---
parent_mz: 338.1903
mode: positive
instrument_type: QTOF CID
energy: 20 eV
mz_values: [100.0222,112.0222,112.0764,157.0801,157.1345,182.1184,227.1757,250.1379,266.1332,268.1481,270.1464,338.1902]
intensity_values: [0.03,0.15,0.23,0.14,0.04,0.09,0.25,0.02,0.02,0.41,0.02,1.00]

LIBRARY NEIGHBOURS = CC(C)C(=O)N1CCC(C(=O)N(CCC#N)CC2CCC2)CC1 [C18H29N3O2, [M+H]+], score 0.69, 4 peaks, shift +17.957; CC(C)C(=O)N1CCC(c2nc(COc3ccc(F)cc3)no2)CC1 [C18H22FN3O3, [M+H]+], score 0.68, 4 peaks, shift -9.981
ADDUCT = [M+H]+
CANDIDATE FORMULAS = C17H27N3O2S (+1.9 ppm), C14H26ClF2N5 (-4.3 ppm), C13H27N3O7 (-5.6 ppm), C19H28ClNO2 (+6.4 ppm); 29 CHNOPSFCl formulas within 10 ppm
FORMULA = C17H27N3O2S
FRAGMENTS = 268.1481 C13H22N3OS+, 227.1757 C12H23N2O2+, 182.1184 C10H16NO2+, 157.1345 C8H17N2O+, 157.0801 C7H13N2S+, 112.0764 C6H10NO+, 112.0222 C5H6NS+
SMILES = CC(C)C(=O)N1CCC(C(=O)N(CC)CCc2nccs2)CC1
